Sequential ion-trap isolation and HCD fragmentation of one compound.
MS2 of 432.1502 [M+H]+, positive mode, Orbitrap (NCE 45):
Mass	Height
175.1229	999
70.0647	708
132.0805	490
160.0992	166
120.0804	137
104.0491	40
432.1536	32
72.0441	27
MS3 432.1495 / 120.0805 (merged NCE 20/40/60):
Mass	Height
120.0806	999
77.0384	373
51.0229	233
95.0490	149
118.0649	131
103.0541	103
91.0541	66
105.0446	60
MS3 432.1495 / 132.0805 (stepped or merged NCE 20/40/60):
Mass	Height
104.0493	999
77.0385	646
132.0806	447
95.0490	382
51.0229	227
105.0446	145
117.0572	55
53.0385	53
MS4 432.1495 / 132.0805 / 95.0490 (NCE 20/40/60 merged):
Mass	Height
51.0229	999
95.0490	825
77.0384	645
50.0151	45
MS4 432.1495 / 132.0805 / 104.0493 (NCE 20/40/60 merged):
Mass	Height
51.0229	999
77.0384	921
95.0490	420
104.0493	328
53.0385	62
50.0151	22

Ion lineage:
C20H20F6N3O+, minus C12H10F6N2O gives C8H10N+
C20H20F6N3O+, minus C11H10F6N2O gives C9H10N+, minus C2H4 gives C7H6N+
Question: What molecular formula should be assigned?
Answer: C20H19F6N3O
Question: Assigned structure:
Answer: O=C(CN1CCN(c2ccccc2)CC1)Nc1cc(C(F)(F)F)cc(C(F)(F)F)c1
